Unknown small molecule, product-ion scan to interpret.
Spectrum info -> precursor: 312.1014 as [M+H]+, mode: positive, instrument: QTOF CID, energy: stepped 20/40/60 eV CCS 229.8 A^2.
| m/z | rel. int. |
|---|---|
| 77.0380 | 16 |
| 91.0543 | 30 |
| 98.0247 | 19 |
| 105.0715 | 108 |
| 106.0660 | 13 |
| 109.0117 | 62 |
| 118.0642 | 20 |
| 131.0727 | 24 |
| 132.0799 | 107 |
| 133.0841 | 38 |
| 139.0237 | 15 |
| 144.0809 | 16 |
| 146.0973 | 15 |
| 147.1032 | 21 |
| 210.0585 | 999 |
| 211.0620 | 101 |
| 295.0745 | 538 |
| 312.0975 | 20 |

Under [M+H]+, neutral M equals 312.1014 - 1.0073 = 311.0941 Da.
Mass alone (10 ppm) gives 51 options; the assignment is C13H17N3O4S, error +0.5 ppm, RDBE 7.
Observed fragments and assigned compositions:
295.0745 C13H15N2O4S+, loss of ammonia (H3N)
210.0585 C10H12NO2S+, loss of C3H6N2O2
132.0799 C9H10N+, loss of C4H8N2O4S
109.0117 C6H5S+, loss of C7H13N3O4
91.0543 C7H7+, loss of C6H11N3O4S; benzyl/tropylium
Possible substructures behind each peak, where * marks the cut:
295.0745 *C(=O)NC(=O)CCN1CCS(=O)(=O)c2ccccc2C1
210.0585 *CN1CCS(=O)(=O)c2ccccc2C1
91.0543 *Cc1ccccc1*
The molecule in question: [3-(1,1-dioxo-2,3,4,5-tetrahydro-1lambda6,4-benzothiazepin-4-yl)propanoyl]urea (C13H17N3O4S), SMILES NC(=O)NC(=O)CCN1CCS(=O)(=O)c2ccccc2C1.
